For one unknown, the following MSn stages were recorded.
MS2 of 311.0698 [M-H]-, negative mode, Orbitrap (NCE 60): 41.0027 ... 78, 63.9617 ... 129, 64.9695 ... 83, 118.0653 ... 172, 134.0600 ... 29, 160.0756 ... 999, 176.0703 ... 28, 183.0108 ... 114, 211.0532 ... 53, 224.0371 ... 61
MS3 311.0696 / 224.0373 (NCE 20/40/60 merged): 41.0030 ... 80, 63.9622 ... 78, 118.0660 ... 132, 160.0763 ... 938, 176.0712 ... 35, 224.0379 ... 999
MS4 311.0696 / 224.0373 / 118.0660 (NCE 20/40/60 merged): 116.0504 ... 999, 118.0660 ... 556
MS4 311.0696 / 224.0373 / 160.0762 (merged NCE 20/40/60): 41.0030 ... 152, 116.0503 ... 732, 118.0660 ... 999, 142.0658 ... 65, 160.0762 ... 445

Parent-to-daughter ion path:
C13H15N2O5S-, minus C3H5NO2 gives C10H10NO3S-, minus C2H2O3S gives C8H8N-
C13H15N2O5S-, minus C3H5NO2 gives C10H10NO3S-, minus O2S gives C10H10NO-
Q: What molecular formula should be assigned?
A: C13H16N2O5S
Q: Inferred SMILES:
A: CC(=O)N1CCc2ccc(S(=O)(=O)N(C)CC(=O)O)cc21
